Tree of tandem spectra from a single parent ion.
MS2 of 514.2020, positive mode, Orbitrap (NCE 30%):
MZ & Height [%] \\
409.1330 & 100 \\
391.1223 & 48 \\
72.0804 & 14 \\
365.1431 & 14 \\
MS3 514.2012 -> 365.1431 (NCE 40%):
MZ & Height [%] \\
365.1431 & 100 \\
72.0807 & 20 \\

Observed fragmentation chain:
C27H28N7O2S+ -(C7H7N3O)-> C20H21N4OS+
Question: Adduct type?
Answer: [M+H]+
Question: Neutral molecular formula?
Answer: C27H27N7O2S
Question: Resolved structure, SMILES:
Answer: Cc1cnc(CNC(=O)c2c(=O)c3ccc(N4CCCN(C)CC4)nc3n3c2sc2ccccc23)cn1
